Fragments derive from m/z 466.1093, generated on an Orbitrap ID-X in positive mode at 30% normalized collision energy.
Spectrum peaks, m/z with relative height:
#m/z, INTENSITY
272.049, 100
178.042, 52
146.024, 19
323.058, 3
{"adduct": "[M+H]+", "formula": "C23H20ClN5O2S", "smiles": "O=C(NCCc1c[nH]c2ccc(Cl)cc12)c1cccc(NC(=O)c2nnc(C3CC3)s2)c1", "name": "N-(3-{[2-(5-CHLORO-1H-INDOL-3-YL)ETHYL]CARBAMOYL}PHENYL)-5-CYCLOPROPYL-1,3,4-THIADIAZOLE-2-CARBOXAMIDE"}
